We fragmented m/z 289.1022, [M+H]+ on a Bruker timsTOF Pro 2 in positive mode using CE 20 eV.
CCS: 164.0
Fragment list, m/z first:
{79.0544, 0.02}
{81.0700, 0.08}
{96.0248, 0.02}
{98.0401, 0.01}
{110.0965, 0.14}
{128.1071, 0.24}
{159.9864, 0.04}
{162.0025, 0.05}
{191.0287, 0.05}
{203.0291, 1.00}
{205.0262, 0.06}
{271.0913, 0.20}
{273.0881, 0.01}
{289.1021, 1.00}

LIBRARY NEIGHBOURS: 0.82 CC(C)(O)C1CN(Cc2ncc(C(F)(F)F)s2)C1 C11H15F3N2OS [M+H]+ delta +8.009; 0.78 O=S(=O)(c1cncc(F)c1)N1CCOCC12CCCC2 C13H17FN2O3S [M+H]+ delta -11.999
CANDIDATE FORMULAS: C10H11F3N6O (+1.0 ppm), C12H17FN2O3S (+1.8 ppm), C9H15F3N2O5 (+5.6 ppm); 44 CHNOPSFCl formulas within 10 ppm
FORMULA: C12H17FN2O3S
RDBE: 5
SMILES: CN(CC1(O)CCCC1)S(=O)(=O)c1cncc(F)c1
